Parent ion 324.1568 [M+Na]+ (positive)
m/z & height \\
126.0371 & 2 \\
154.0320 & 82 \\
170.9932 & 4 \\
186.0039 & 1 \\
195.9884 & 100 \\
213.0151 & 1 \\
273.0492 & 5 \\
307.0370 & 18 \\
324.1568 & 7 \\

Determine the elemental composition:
C18H23NO3
Instrument:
Orbitrap ID-X
Which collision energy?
NCE 30
